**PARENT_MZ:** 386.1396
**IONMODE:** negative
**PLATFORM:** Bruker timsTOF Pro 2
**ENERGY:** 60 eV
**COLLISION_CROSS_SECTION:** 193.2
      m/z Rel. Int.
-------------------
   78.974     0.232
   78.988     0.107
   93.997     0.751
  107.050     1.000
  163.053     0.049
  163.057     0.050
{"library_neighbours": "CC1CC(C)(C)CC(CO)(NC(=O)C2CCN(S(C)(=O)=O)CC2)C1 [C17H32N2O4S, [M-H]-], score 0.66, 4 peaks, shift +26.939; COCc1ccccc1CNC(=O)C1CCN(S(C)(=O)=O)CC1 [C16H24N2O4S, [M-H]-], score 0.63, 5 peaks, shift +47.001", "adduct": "[M+HCOO]-", "formula": "C15H23N3O4S", "fragments": "163.053 C5H11N2O2S-; 107.050 C7H7O-; 93.997 CH4NO2S-; 78.988 CH3O2S-; 78.974 HNO2S-", "groups": "sulfonamide, urea, benzene ring, piperazine", "smiles": "C(CNC(=O)N1CCN(S(C)(=O)=O)CC1)Oc1ccc(C)cc1"}
